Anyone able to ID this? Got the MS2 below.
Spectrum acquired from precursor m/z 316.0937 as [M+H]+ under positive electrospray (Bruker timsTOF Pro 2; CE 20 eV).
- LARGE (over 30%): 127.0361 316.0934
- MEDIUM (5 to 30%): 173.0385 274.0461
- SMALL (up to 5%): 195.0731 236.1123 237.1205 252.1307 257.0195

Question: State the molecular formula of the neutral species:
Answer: C13H15F2N3O2S
Question: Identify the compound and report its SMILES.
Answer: CC(C)n1cnc(S(=O)(=O)NCc2cc(F)ccc2F)c1
Question: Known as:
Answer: N-[(2,5-difluorophenyl)methyl]-1-(propan-2-yl)-1H-imidazole-4-sulfonamide
